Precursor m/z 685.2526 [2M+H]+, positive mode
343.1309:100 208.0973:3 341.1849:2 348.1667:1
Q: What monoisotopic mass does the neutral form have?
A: 342.1225
Q: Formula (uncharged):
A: C13H21F3N2O3S
Q: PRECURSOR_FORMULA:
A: C26H43F6N4O6S2+
Q: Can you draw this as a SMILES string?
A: O=C(CCC(F)(F)F)N1CCC(S(=O)(=O)N2CCCC2)CC1
Q: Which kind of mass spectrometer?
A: Bruker timsTOF Pro 2
Q: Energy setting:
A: 20 eV
Q: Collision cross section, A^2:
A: 245.7
